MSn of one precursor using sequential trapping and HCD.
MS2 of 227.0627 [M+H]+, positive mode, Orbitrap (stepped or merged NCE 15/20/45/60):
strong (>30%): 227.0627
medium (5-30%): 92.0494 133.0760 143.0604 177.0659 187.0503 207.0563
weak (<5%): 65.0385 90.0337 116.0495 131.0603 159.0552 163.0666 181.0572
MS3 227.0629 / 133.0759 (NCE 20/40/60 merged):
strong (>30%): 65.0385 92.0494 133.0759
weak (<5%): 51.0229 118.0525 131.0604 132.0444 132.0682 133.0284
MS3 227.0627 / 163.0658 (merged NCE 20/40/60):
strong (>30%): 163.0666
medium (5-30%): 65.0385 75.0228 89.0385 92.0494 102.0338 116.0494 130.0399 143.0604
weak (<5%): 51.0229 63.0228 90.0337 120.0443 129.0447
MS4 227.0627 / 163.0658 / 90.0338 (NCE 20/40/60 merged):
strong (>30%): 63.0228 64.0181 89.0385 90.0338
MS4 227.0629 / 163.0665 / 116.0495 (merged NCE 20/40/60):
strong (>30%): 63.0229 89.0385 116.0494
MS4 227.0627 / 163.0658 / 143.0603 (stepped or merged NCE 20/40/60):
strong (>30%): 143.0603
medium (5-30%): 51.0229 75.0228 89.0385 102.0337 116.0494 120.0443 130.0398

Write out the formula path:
C10H9F2N2O2+, minus C2F2O2 gives C8H9N2+
C10H9F2N2O2+, minus CHFO2 gives C9H8FN2+, minus CH2FN gives C8H6N+
C10H9F2N2O2+, minus CHFO2 gives C9H8FN2+, minus FH gives C9H7N2+
{"formula": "C10H8F2N2O2", "smiles": "c1(C(F)F)nc2cc(C(=O)O)ccc2n1C"}
